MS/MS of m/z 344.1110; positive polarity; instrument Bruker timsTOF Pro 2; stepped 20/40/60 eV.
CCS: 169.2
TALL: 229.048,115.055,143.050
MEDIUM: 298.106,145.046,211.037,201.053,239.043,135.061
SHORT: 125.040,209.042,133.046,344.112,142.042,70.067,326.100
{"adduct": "[M+H]+", "formula": "C16H16F3NO4", "smiles": "O=C(NC1(C(=O)O)CCC1)C1CC1c1ccccc1OC(F)(F)F"}
